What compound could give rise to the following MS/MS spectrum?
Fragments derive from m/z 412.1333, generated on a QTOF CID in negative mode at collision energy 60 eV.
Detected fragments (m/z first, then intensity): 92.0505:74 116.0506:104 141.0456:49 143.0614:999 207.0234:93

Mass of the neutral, [M-H]- basis: 412.1333 + 1.0073 = 413.1406 Da
formula_candidates=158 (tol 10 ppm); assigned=C21H23N3O4S; error=-0.8 ppm; rdbe=12
Annotated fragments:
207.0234 C9H7N2O2S-, loss of C12H15NO2
143.0614 C9H7N2-, loss of C12H15NO4S
141.0456 C9H5N2-, loss of C12H17NO4S
116.0506 C8H6N-, loss of C13H16N2O4S
92.0505 C6H6N-, loss of C15H16N2O4S
Fragment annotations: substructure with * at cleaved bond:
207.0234 *S(=O)(=O)c1cnn(-c2ccccc2)c1
143.0614 *c1cnn(-c2ccccc2)c1
141.0456 *c1cnn(-c2ccccc2)c1
92.0505 *Nc1ccc(*)cc1
The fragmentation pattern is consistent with O=S(=O)(Nc1ccc(OCC2CCOCC2)cc1)c1cnn(-c2ccccc2)c1, formula C21H23N3O4S.
